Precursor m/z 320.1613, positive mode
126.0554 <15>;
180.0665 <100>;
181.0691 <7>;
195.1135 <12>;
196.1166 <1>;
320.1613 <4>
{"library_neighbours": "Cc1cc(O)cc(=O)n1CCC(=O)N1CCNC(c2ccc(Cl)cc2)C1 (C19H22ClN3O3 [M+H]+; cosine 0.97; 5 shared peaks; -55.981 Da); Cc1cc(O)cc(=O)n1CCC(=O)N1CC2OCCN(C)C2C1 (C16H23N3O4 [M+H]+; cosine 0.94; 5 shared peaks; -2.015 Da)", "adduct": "[M+H]+", "candidate_formulas": "C16H21N3O4 (+2.6 ppm), C15H26ClNO4 (-3.2 ppm), C7H20F3N9S (+8.1 ppm), C15H24F2NO2P (+8.6 ppm); 30 CHNOPSFCl formulas within 10 ppm", "formula": "C16H21N3O4", "precursor_ion": "C16H22N3O4+", "groups": "amide, lactam, pyridine, piperidine", "smiles": "Cc1cc(O)cc(=O)n1CCC(=O)N1CCCC2C(=O)NCC21", "instrument": "Bruker timsTOF Pro 2", "collision_energy": "20 eV", "ccs": "179.0"}
